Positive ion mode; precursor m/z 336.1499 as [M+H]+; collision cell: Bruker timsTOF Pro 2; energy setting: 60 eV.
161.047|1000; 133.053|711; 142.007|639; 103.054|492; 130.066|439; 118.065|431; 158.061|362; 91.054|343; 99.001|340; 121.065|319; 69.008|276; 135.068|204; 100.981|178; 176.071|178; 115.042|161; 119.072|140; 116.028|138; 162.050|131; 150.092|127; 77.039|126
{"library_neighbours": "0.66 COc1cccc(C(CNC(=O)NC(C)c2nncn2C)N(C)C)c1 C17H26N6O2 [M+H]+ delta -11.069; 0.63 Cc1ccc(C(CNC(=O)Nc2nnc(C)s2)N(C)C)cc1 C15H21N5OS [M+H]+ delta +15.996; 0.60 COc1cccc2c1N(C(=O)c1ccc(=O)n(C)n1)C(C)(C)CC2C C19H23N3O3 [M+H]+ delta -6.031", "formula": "C15H21N5O2S", "precursor_ion": "C15H22N5O2S+", "diagnostic_ions": "91.054 = benzyl/tropylium", "rdbe": "8", "smiles": "COc1ccccc1C(CNC(=O)Nc1nnc(C)s1)N(C)C"}
